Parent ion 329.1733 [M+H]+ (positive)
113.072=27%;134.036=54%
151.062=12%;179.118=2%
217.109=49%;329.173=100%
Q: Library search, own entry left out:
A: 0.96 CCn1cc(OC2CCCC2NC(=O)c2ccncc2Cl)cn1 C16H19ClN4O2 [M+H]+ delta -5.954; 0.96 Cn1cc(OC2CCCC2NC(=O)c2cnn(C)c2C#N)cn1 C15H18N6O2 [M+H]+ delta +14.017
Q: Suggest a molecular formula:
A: C16H20N6O2
Q: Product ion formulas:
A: 217.109 C11H13N4O+; 151.062 C6H7N4O+; 134.036 C6H4N3O+; 113.072 C5H9N2O+
Q: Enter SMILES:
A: CCn1cc(OC2CCCC2NC(=O)c2cnn(C)c2C#N)cn1
Q: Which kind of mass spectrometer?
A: Bruker timsTOF Pro 2
Q: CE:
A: 20 eV
